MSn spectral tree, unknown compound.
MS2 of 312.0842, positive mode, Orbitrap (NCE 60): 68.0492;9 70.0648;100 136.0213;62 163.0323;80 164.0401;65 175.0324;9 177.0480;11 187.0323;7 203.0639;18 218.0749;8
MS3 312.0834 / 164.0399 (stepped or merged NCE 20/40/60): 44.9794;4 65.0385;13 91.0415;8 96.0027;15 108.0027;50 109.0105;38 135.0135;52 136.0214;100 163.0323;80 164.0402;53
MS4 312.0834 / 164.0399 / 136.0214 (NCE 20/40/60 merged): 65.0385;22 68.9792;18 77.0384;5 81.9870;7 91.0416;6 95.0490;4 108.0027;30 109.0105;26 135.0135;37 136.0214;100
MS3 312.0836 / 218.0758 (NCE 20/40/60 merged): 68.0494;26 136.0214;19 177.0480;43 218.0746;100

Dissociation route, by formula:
C13H18N3O2S2+, minus C5H10NO2S gives C8H8N2S+, minus CH2N gives C7H6NS+
C13H18N3O2S2+, minus C2H6O2S gives C11H12N3S+
ADDUCT	[M+H]+
FORMULA	C13H17N3O2S2
SMILES	CN(C1CCN(c2nc3ccccc3s2)C1)S(C)(=O)=O
